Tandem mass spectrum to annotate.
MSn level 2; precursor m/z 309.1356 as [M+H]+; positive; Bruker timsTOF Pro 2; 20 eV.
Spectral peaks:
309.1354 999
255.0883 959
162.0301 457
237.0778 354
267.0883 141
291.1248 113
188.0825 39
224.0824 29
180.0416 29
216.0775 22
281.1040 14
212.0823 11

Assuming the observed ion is [M+H]+, M is 309.1356 - 1.0073 = 308.1283 Da.
The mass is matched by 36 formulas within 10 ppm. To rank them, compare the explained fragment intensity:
C10H21F4N2O2P +2.1 ppm, 99%
C17H16N4O2 +3.2 ppm, 99%
C9H17F5N4O2 +3.8 ppm, 78%
Tie-break: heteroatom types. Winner C17H16N4O2 (+3.2 ppm, RDBE 12); runner-up C10H21F4N2O2P needs more element kinds.
Formulas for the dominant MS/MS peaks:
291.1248 C17H15N4O+, loss of water (H2O)
267.0883 C14H11N4O2+, loss of C3H6
255.0883 C13H11N4O2+, loss of C4H6
237.0778 C13H9N4O+, loss of C4H8O
162.0301 C7H4N3O2+, loss of C10H13N
The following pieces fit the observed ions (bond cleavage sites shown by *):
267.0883 *CN(C(=O)c1cccn2c(=O)[nH]nc12)c1ccccc1
255.0883 *N(C(=O)c1cccn2c(=O)[nH]nc12)c1ccccc1
162.0301 *C(=O)c1cccn2c(=O)[nH]nc12
Correct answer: O=C(c1cccn2c(=O)[nH]nc12)N(CC1CC1)c1ccccc1 with formula C17H16N4O2
